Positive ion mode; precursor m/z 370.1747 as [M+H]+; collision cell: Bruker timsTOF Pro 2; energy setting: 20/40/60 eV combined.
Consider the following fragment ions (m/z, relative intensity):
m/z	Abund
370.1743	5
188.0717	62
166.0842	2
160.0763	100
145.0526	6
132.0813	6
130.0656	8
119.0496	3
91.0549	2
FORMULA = C18H22F3N3O2
SMILES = C1(NC(=O)CN2CCc3ccccc3C2=O)CCCN(CC(F)(F)F)C1
